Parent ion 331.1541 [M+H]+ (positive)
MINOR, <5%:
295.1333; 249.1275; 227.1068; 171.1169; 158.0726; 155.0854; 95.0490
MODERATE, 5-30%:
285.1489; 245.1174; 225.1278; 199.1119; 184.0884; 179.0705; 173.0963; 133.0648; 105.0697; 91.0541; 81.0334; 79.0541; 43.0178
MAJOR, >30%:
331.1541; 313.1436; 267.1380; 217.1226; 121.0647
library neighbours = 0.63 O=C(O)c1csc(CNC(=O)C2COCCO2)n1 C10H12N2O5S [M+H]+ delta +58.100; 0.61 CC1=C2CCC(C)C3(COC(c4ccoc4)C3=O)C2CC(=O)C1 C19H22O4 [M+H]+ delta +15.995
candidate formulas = C19H22O5 (+0.3 ppm), C14H23ClN4O3 (+2.9 ppm), C12H19F5N4O (-3.3 ppm); 25 CHNOPSFCl formulas within 5 ppm
formula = C19H22O5
precursor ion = C19H23O5+
fragments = 313.1436 C19H21O4+, 267.1380 C18H19O2+, 217.1226 C14H17O2+, 184.0884 C13H12O+, 121.0647 C8H9O+
np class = Terpenoids > Diterpenoids > Colensane and Clerodane diterpenoids
name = 5'-(furan-3-yl)-4a-hydroxy-4,7-dimethylspiro[5,6,7,8a-tetrahydro-1H-naphthalene-8,3'-oxolane]-2,2'-dione
smiles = CC1=CC(=O)CC2C1(O)CCC(C)C21CC(c2ccoc2)OC1=O
reported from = Croton schiedeanus
instrument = Orbitrap ID-X
collision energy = stepped or merged NCE 15/20/60
